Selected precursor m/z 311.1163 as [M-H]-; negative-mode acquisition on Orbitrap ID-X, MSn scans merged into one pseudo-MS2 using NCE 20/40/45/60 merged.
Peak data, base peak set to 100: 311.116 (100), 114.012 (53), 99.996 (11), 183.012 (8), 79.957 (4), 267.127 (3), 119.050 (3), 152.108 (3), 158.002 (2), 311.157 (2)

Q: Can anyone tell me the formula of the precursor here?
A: C15H20ClN2O3-
Q: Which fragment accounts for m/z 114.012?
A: C5H5ClN-
Q: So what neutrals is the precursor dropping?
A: CO2 (carbon dioxide) to 267.127
Q: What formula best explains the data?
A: C15H21ClN2O3
Q: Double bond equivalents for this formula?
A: 6
Q: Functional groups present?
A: carboxylic acid, amide, piperidine, aryl chloride
Q: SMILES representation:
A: c1(C(=O)N2CCCC(C(C)(C)C(=O)O)C2)cc(Cl)cn1C
